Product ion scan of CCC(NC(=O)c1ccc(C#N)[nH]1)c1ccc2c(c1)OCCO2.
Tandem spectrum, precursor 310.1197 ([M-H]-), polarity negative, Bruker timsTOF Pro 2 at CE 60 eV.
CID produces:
- M (5 to 30%): 89.0146 [C5HN2-]	107.0378	108.0217
- S (over 30%): 91.0304 [C5H3N2-]	135.0333	164.0725 [C9H10NO2-]	134.0251	109.0305 [C6H5O2-]
CCS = 183.8
